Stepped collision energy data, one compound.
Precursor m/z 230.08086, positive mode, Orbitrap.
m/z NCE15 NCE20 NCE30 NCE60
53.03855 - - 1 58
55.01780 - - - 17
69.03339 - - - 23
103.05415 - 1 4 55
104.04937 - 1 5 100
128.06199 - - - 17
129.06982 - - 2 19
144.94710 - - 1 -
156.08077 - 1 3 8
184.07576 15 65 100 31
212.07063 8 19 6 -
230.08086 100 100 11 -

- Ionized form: [M+H]+
- Formula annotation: C13H11NO3
- Putative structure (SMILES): O=C(O)c1nc(-c2ccccc2)oc1C1CC1
- Annotated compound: 5-CYCLOPROPYL-2-PHENYL-1,3-OXAZOLE-4-CARBOXYLIC ACID
